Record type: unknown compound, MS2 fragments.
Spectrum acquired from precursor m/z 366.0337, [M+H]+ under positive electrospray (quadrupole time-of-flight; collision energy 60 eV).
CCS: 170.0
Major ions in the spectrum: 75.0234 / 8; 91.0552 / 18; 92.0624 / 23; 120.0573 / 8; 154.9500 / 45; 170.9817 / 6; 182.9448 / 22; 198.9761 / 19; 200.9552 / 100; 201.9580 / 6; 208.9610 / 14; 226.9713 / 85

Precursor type [M+H]+; M(neutral) = 366.0337 - 1.0073 = 365.0264 Da.
The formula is C16H16BrNO4 (+0.4 ppm, RDBE 9).
Major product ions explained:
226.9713 C9H8BrO2+, loss of C7H9NO2
200.9552 C7H6BrO2+, loss of C9H11NO2
182.9448 C7H4BrO+, loss of C9H13NO3
154.9500 C6H4Br+, loss of C10H13NO4
92.0624 C7H8+, loss of C9H9BrNO4
Taken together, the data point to C1C(=O)N(Cc2cc3c(cc2Br)OCCO3)C(=O)C12CCC2 (C16H16BrNO4).
